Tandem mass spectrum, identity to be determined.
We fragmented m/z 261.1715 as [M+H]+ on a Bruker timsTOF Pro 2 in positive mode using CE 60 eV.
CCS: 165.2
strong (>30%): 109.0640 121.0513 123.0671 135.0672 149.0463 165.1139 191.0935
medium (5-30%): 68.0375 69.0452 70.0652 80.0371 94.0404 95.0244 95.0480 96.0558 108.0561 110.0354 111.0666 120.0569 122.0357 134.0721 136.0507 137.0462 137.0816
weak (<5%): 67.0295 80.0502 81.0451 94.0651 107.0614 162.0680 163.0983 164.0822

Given [M+H]+, one obtains M = 261.1715 - 1.0073 = 260.1642 Da.
Entry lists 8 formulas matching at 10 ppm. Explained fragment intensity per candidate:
C14H20N4O +2.0 ppm, 100%
C14H28S2 +3.8 ppm, 26%
C12H25N2O2P -4.4 ppm, 78%
C13H24O5 +7.1 ppm, 60%
C7H17FN10 +7.9 ppm, 58%
Top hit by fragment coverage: C14H20N4O [+2.0 ppm, RDBE 7]
So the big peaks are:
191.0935 C9H11N4O+, loss of C5H10
165.1139 C8H13N4+, loss of C6H8O
149.0463 C6H5N4O+, loss of C8H16
135.0672 C6H7N4+, loss of C8H14O
123.0671 C5H7N4+, loss of C9H14O
121.0513 C5H5N4+, loss of C9H16O
96.0558 C4H6N3+, loss of C10H15NO
Taken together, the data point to O=C(CC1CCC1)Nc1cncnc1N1CCCC1 (C14H20N4O).
